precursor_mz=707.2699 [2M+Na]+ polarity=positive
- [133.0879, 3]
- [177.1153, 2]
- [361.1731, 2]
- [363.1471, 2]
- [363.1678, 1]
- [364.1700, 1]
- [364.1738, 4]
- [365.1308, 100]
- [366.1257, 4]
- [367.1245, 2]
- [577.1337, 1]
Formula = C19H22N2O2S
Instrument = Bruker timsTOF Pro 2
Collision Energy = 40 eV
Ccs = 260.0
